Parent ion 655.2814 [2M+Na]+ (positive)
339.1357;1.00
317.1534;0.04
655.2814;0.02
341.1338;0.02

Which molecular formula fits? C14H24N2O4S. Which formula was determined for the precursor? C28H48N4NaO8S2+. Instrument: Bruker timsTOF Pro 2. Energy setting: 20 eV. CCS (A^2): 249.4.
